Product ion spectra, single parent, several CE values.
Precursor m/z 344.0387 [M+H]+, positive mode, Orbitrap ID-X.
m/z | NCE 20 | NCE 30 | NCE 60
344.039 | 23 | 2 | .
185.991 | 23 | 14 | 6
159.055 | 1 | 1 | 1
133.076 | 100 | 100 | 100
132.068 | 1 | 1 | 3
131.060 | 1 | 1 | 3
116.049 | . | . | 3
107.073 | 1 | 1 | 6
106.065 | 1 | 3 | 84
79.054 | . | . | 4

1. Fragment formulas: 185.991 C7H9BrN+; 133.076 C8H9N2+; 106.065 C7H8N+
2. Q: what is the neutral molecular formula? C16H14BrN3O
3. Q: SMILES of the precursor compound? Cc1cc(Br)ccc1NC(=O)Nc1c[nH]c2ccccc12
